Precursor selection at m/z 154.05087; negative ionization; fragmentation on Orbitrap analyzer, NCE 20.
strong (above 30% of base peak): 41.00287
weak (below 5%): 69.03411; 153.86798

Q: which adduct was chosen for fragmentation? [M-H]-
Identify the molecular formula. C7H9NO3
Which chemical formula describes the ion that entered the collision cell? C7H8NO3-
What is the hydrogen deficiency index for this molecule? 4
Predicted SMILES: n1oc(C(=O)O)cc1C(C)C
